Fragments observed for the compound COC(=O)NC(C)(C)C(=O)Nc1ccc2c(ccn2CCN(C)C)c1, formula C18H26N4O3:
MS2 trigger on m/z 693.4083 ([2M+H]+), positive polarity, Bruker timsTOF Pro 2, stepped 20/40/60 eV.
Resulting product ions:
m/z	I(rel)	Ion
72.082	0.05	C4H10N+
116.071	0.21	C5H10NO2+
204.150	0.50	C12H18N3+
347.208	1.00	C18H27N4O3+
CCS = 259.5
